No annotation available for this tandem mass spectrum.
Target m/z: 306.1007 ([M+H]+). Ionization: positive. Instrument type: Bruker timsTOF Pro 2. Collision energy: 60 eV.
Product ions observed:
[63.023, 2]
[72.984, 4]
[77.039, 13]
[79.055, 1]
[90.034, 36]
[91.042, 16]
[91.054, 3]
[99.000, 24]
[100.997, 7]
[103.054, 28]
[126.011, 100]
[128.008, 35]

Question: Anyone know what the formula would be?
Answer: C15H16ClN3O2
Question: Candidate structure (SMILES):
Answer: N(Cc1ccc(Cl)cn1)C(=O)NC(CO)c1ccccc1
Question: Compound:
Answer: 3-[(5-chloropyridin-2-yl)methyl]-1-[(1S)-2-hydroxy-1-phenylethyl]urea
